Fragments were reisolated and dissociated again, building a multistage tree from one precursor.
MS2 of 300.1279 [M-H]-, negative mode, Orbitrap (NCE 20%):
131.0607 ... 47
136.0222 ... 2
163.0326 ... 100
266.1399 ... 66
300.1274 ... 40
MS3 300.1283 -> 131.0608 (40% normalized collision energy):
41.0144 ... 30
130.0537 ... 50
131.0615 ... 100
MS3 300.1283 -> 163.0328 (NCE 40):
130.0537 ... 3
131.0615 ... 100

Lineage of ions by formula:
C15H18N5S- -(C7H11N3)-> C8H7N2S-
- What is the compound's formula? C15H19N5S
- Structure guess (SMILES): Cc1ccc(NC(=S)NN(C)c2nc(C)cnc2C)cc1
- Substance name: 2-(3,6-dimethyl-2-pyrazinyl)-2-methyl-N-(4-methylphenyl)hydrazinecarbothioamide
